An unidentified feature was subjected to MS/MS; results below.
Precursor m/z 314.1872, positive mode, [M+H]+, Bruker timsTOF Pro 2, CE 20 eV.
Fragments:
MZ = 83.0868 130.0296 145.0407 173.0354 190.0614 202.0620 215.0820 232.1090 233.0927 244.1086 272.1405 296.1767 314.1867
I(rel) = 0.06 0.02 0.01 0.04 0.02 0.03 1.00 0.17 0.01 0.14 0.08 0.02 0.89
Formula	C18H23N3O2
Smiles	C1CN(C(=O)c2nn(C(C)C)c(=O)c3ccccc23)C(C)(C)C1
Name	4-(2,2-dimethylpyrrolidine-1-carbonyl)-2-(propan-2-yl)-1,2-dihydrophthalazin-1-one
